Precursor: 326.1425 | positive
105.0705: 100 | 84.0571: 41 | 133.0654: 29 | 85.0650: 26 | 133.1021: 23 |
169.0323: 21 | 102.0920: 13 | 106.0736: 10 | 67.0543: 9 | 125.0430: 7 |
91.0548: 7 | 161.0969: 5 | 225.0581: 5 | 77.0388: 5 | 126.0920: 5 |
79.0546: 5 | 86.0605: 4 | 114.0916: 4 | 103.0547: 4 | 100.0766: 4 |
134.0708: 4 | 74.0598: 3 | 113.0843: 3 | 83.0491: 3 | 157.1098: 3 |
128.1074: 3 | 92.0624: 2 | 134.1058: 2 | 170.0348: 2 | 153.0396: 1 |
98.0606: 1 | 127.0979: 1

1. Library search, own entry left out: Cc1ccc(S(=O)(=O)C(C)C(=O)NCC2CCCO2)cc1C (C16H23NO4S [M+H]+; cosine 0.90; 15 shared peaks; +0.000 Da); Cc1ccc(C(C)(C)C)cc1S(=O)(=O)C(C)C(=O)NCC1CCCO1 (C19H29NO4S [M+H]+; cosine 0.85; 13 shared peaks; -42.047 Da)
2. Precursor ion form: [M+H]+
3. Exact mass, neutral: 325.1348
4. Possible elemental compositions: C15H21FN3O2P (-1.0 ppm), C16H23NO4S (+1.4 ppm), C17H19N5S (-2.7 ppm), C16H20FNO5 (+8.2 ppm); 38 CHNOPSFCl formulas within 10 ppm
5. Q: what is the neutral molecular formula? C16H23NO4S
6. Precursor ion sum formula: C16H24NO4S+
7. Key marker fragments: 77.0388 = phenyl
8. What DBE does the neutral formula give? 6
9. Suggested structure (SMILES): Cc1ccc(S(=O)(=O)C(C)C(=O)NCC2CCCO2)c(C)c1
10. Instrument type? Bruker timsTOF Pro 2
11. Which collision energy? 40 eV
12. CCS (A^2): 174.0
